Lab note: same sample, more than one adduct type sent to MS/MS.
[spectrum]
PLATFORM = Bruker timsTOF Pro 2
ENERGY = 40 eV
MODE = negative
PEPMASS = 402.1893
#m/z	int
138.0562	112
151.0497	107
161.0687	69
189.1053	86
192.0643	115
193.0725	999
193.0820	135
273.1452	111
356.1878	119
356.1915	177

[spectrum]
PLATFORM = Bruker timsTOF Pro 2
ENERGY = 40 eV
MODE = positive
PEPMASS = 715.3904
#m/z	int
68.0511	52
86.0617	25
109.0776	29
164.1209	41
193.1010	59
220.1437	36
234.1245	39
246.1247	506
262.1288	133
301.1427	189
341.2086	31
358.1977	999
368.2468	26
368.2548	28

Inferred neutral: 357.1911 from 402.1893 as [M+HCOO]-; 357.1916 from 715.3904 as [2M+H]+
Which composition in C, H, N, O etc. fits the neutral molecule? C17H23N7O2. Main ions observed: from the [2M+H]+ precursor, 358.1977 C17H24N7O2+; 262.1288 C12H16N5O2+; 246.1247 C13H16N3O2+; 234.1245 C12H16N3O2+; 68.0511 C4H6N+. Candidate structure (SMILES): Cc1c(C2C(C(=O)NCc3cnnn3C)CC(=O)N2C2CC2)cnn1C.
